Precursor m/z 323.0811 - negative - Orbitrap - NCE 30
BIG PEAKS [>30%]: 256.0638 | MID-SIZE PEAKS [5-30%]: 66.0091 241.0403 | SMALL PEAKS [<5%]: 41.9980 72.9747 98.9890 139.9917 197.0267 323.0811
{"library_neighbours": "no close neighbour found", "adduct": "[M-H]-", "formula": "C13H16N4O4S", "precursor_ion": "C13H15N4O4S-", "fragments": "256.0638 C11H14NO4S-; 66.0091 C2N3-; 41.9980 CNO-", "diagnostic_ions": "41.9980 = cyanate", "smiles": "[nH]1ncc(SCC(=O)Nc2cc(OC)c(OC)c(OC)c2)n1"}
